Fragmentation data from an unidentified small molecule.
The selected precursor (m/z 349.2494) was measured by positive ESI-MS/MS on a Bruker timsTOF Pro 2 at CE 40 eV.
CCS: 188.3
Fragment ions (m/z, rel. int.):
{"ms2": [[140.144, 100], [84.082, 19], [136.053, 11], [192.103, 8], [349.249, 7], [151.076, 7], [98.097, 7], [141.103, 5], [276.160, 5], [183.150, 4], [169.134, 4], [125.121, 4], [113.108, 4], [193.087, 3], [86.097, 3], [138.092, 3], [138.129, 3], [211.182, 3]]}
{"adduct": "[M+H]+", "formula": "C20H32N2O3", "smiles": "COc1cc(C)ccc1OCCC(=O)NC1CCN(CC(C)C)CC1"}
